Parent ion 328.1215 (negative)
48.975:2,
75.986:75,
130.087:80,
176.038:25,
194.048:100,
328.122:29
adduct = [M-H]-
candidate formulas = C10H24ClN5O3S (-0.2 ppm), C15H23NO5S (-2.8 ppm), C11H19F4N5S (-2.9 ppm), C10H22Cl2FN7 (-3.0 ppm); 21 CHNOPSFCl formulas within 5 ppm
formula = C15H23NO5S
fragments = 194.048 C6H12NO4S-; 176.038 C6H10NO3S-; 130.087 C6H12NO2-; 75.986 CH2NOS-
smiles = COc1ccc(CCS(=O)(=O)NCC2(O)CCOCC2)cc1
instrument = Orbitrap ID-X
collision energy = NCE 20%
